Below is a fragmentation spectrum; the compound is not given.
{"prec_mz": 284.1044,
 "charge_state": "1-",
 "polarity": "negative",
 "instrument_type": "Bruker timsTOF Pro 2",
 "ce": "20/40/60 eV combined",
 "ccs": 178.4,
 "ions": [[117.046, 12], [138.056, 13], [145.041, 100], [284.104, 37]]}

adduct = [M-H]-
precursor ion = C15H14N3O3-
formula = C15H15N3O3
smiles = CCc1ccc(C(=O)NCc2ccc3[nH]c(=O)[nH]c3c2)o1
